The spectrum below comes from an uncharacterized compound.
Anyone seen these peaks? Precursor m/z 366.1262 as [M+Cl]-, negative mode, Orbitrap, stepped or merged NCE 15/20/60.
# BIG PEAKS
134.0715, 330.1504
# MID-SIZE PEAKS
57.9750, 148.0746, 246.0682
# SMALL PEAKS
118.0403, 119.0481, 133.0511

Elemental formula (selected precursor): C15H21ClN7S-. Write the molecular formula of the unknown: C15H21N7S. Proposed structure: CC(C)c1cc(-c2nn3c(CN4CCCCC4)nnc3s2)n[nH]1.
